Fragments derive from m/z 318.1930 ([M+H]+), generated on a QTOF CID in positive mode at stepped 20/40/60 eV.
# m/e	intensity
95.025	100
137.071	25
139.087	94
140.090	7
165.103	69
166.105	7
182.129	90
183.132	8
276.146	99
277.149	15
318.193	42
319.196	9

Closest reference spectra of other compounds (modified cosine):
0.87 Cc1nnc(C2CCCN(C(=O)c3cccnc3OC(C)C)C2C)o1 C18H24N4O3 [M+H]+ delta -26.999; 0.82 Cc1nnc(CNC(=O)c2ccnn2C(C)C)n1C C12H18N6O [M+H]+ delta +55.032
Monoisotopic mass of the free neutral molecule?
317.1852
Chemical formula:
C16H23N5O2
List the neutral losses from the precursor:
C3H6 (propene) to 276.146
Write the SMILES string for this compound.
C1CCN(C(=O)c2ccnn2C(C)C)C(C)C1c1nnc(C)o1
